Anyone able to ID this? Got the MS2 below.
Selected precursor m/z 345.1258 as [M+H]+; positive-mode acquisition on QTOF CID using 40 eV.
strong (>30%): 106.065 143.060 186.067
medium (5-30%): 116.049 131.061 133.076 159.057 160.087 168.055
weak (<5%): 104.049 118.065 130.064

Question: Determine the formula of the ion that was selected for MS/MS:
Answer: C18H21N2O3S+
Question: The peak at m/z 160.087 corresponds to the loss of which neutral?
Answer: C7H9N2O2S
Question: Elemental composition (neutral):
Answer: C18H20N2O3S
Question: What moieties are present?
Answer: amide, thioether, benzene ring, furan
Question: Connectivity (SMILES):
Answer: c1cc(C)c(C(=O)N2CSCC2C(=O)Nc2ccc(C)cc2C)o1
Question: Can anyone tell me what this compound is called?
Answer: N-(2,4-dimethylphenyl)-3-(3-methylfuran-2-carbonyl)-1,3-thiazolidine-4-carboxamide
